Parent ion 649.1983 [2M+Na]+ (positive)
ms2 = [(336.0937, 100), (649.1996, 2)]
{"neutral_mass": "313.1038", "formula": "C14H14F3N3O2", "precursor_ion": "C28H28F6N6NaO4+", "instrument": "Bruker timsTOF Pro 2", "collision_energy": "stepped 20/40/60 eV", "ccs": "252.4"}
